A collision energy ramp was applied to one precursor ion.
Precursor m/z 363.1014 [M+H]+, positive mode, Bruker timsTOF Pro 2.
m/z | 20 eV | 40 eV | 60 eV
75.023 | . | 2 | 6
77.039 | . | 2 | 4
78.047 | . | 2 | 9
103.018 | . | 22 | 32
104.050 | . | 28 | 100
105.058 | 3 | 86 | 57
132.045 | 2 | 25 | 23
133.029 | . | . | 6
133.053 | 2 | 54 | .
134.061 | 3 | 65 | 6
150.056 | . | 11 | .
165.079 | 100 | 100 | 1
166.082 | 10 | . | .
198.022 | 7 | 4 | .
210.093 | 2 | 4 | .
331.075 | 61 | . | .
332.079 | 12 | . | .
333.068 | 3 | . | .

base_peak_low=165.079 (C9H11NO2+); base_peak_high=104.050 (C7H6N+)
Fragment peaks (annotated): 331.075 C16H15N2O4S+, 165.079 C9H11NO2+, 150.056 C8H8NO2+, 134.061 C8H8NO+, 133.053 C8H7NO+, 132.045 C8H6NO+, 105.058 C7H7N+, 104.050 C7H6N+
Molecular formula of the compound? C17H18N2O5S
Assigned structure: CNC(=O)c1ccc(S(=O)(=O)N(C)c2ccccc2C(=O)OC)cc1
